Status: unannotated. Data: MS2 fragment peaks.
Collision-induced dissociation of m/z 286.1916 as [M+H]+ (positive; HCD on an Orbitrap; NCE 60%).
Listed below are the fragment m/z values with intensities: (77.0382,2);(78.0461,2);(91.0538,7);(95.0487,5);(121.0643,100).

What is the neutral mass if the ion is [M+H]+? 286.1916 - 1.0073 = 285.1843 Da.
With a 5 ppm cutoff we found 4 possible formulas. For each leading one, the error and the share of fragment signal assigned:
C9H25ClFN7 -0.3 ppm, 2%
C17H23N3O +0.7 ppm, 100%
C7H21F2N9O +2.1 ppm, 88%
C14H24FN3O2 -3.3 ppm, 100%
Tie-break: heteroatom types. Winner C17H23N3O (+0.7 ppm, RDBE 8); runner-up C14H24FN3O2 needs more element kinds.
Explained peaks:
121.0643 C8H9O+, loss of C9H15N3; methoxybenzyl
95.0487 C6H7O+, loss of C11H17N3
91.0538 C7H7+, loss of C10H17N3O; benzyl/tropylium
Annotated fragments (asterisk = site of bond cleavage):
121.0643 *Cc1ccc(OC)cc1
95.0487 *Oc1ccc(*)cc1
91.0538 *Cc1ccc(*)cc1
The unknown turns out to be Mepyramine; its formula is C17H23N3O and its SMILES is COc1ccc(CN(CCN(C)C)c2ccccn2)cc1.
Chemical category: Benzene and substituted derivatives / Benzylamines
